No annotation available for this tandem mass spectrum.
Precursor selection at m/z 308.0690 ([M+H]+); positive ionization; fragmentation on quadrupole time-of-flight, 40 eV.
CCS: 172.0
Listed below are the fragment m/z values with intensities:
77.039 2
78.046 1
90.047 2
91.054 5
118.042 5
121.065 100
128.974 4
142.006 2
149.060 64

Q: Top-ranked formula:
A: C15H14ClNO4
Q: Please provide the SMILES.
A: COC(=O)c1ccc(CN(C)C(=O)c2ccc(Cl)o2)cc1
